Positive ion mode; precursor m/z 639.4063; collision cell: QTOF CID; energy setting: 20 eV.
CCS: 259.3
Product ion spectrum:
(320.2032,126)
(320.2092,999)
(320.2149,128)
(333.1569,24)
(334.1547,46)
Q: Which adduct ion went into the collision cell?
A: [2M+H]+
Q: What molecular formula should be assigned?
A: C16H25N5O2
